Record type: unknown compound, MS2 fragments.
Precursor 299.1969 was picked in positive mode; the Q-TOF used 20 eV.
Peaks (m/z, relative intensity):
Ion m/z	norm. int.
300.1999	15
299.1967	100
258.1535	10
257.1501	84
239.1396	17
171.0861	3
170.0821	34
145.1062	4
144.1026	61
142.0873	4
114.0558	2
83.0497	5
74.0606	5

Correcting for [M+H]+, the parent compound comes out at 299.1969 - 1.0073 = 298.1896 Da.
Candidate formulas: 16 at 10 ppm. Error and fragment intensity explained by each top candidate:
C8H26N8O2S -1.1 ppm, 84%
C15H26N2O4 +1.2 ppm, 87%
C9H27N6O3P +4.7 ppm, 68%
C8H23FN8O3 +6.4 ppm, 70%
Highest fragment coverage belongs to C15H26N2O4, which deviates by +1.2 ppm and has RDBE 4.
Working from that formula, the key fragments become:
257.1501 C12H21N2O4+, loss of propene (C3H6)
239.1396 C12H19N2O3+, loss of C3H8O
170.0821 C8H12NO3+, loss of C7H15NO
144.1026 C7H14NO2+, loss of C8H13NO2
142.0873 C7H12NO2+, loss of C8H15NO2
83.0497 C5H7O+, loss of C10H20N2O3
74.0606 C3H8NO+, loss of C12H19NO3
Annotation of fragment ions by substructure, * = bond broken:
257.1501 *OC1CC(NC(=O)N2CCOC3(CCOC3)C2)C1
239.1396 *C1CC(NC(=O)N2CCOC3(CCOC3)C2)C1
170.0821 *C(=O)N1CCOC2(CCOC2)C1
144.1026 *N1CCOC2(CCOC2)C1
Note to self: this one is CC(C)OC1CC(NC(=O)N2CCOC3(CCOC3)C2)C1, C15H26N2O4.
